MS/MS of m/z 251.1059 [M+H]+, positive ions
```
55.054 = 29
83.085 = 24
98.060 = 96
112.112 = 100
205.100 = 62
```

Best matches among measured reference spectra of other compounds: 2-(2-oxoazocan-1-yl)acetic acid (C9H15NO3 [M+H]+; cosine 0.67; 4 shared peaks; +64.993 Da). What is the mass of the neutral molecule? 250.0987. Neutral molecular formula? C9H18N2O4S. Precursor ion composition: C9H19N2O4S+. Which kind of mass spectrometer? Orbitrap ID-X. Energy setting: NCE 30.
